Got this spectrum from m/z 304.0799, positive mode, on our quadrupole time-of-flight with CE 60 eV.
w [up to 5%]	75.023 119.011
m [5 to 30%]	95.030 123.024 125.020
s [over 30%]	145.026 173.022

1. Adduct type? [M+H]+
2. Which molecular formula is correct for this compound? C13H12F3NO4
3. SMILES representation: O=C(O)C1COCCN1C(=O)c1ccc(C(F)F)cc1F
